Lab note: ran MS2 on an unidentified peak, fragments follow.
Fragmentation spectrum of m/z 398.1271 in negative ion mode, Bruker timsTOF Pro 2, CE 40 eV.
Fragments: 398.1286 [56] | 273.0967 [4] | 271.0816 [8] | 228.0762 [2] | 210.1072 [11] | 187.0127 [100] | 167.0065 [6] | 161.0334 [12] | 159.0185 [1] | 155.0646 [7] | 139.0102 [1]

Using [M-H]-, the arithmetic 398.1271 + 1.0073 gives 399.1344 Da for M.
Of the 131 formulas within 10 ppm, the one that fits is C17H20F3N5OS (+0.8 ppm, RDBE 9).
Taking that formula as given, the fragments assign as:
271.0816 C11H10F3N4O-, loss of C6H9NS
210.1072 C10H16N3S-, loss of C7H3F3N2O
187.0127 C7H2F3N2O-, loss of C10H17N3S
161.0334 C6H4F3N2-, loss of C11H15N3OS
155.0646 C7H11N2S-, loss of C10H8F3N3O
Proposed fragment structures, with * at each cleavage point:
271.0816 *N1CCN(C(=O)Nc2ccc(C(F)(F)F)nc2)CC1
210.1072 *N1CCN(Cc2csc(CC)n2)CC1
187.0127 *C(=O)Nc1ccc(C(F)(F)F)nc1
161.0334 *Nc1ccc(C(F)(F)F)nc1
ID: CCc1nc(CN2CCN(C(=O)Nc3ccc(C(F)(F)F)nc3)CC2)cs1  FORMULA: C17H20F3N5OS
